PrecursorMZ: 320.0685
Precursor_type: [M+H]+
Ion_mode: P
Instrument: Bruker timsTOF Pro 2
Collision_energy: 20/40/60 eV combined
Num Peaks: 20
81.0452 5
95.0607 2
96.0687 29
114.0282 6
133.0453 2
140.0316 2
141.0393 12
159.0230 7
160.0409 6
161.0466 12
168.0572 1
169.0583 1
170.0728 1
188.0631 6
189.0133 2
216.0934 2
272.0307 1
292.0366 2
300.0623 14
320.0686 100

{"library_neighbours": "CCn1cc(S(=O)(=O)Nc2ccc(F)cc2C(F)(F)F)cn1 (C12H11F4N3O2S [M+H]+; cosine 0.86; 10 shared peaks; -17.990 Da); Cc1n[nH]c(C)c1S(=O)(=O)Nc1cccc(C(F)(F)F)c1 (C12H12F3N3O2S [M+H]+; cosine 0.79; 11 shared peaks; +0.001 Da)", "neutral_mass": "319.0602", "formula": "C12H12F3N3O2S", "neutral_losses": "FH (hydrogen fluoride) to 300.0623", "groups": "aniline nitrogen, sulfonamide, benzene ring, pyrazole, trifluoromethyl", "smiles": "CCn1cc(S(=O)(=O)Nc2ccccc2C(F)(F)F)cn1", "name": "1-ethyl-N-[2-(trifluoromethyl)phenyl]-1H-pyrazole-4-sulfonamide"}
